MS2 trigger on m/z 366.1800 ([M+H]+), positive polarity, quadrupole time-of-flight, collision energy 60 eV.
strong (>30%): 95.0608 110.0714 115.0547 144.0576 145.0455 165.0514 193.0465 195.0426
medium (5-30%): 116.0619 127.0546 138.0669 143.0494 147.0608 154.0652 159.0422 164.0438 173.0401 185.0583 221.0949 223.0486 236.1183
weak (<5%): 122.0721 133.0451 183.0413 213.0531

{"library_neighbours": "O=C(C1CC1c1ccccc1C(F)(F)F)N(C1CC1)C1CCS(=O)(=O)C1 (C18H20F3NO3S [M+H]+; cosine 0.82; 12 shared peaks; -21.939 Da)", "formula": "C19H22F3N3O", "fragments": "193.0465 C11H7F2O+, 165.0514 C10H7F2+, 110.0714 C5H8N3+", "smiles": "Cc1nn(C(C)C)c(C)c1NC(=O)C1CC1c1ccccc1C(F)(F)F"}
